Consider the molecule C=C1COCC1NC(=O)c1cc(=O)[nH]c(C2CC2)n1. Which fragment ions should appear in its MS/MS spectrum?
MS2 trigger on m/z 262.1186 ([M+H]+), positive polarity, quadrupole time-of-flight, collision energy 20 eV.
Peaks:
262.1190   100% (C13H16N3O3+), 180.0770   84% (C8H10N3O2+), 83.0492   31% (C5H7O+), 163.0503   16% (C8H7N2O2+)
162.0668   13% (C8H8N3O+), 244.1078   12% (C13H14N3O2+), 135.0555   11% (C7H7N2O+), 68.0498   4% (C4H6N+)
204.0786   2% (C10H10N3O2+)
CCS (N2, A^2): 164.9
